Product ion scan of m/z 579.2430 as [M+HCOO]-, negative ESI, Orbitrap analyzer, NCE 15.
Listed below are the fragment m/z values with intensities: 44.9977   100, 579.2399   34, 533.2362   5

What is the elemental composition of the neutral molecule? C30H32F2N4O3
Structure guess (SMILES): COC1CCC(n2c(C3CCCC(=O)N3c3ccc(F)c(F)c3)nc3cc(-c4c(C)noc4C)ccc32)CC1
Compound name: Inobrodib
